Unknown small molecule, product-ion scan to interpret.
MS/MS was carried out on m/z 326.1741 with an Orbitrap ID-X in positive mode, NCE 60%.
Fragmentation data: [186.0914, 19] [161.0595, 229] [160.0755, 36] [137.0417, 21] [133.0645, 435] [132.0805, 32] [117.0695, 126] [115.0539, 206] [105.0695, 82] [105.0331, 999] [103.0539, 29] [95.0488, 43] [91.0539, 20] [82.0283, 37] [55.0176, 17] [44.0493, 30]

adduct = [M+H]+
neutral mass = 325.1678
precursor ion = C20H24NO3+
formula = C20H23NO3
smiles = Cc1cccc(C)c1OCCNC(=O)CCC(=O)c1ccccc1
